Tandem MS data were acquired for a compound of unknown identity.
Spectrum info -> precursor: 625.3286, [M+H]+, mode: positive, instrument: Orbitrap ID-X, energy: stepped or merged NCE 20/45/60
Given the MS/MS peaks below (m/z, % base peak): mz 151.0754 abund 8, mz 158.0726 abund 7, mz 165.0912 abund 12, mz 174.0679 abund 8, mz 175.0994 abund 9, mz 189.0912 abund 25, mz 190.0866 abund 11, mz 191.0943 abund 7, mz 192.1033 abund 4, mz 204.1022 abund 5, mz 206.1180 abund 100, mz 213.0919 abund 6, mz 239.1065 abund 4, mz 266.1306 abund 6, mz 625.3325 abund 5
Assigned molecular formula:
C38H44N2O6
Identify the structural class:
Isoquinolines and derivatives / Benzylisoquinolines
Inferred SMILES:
C1Cc2cc(OC)c(OC)cc2C(Cc2ccc(Oc3cc(CC4c5cc(OC)c(OC)cc5CCN4C)ccc3O)cc2)N1C
Identify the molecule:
Dauricine
